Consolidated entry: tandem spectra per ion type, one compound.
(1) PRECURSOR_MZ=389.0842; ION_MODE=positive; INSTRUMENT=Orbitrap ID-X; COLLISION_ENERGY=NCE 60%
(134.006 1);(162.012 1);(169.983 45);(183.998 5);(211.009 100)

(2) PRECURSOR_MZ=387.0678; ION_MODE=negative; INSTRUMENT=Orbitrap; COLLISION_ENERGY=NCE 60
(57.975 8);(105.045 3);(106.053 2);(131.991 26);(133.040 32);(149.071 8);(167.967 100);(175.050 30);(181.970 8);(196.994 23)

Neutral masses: 388.0769 from 389.0842 as [M+H]+; 388.0751 from 387.0678 as [M-H]-.
Formula: C18H17ClN4O2S. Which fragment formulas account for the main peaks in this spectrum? from the [M+H]+ precursor, 211.009 C9H8ClN2S+; 169.983 C7H5ClNS+. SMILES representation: CC(=O)Nc1ccc(NC(=O)CN(C)c2nc3c(Cl)cccc3s2)cc1.
